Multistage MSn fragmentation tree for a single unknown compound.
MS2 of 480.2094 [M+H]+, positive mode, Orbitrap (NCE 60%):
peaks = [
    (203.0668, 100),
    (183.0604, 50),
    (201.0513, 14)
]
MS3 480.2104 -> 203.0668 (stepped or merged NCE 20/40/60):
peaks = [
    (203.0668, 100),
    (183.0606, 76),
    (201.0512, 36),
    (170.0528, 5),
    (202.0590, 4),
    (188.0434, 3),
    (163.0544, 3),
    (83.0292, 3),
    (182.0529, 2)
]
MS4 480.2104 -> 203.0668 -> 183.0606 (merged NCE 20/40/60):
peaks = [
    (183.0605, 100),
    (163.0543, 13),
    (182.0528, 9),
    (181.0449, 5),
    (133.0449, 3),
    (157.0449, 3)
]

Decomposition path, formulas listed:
C27H28F2N3O3+ -(C14H19N3O3)-> C13H9F2+ -(FH)-> C13H8F+
formula	C27H27F2N3O3
smiles	COC(=O)c1ccccc1NC(=O)CN1CCN(C(c2ccc(F)cc2)c2ccc(F)cc2)CC1
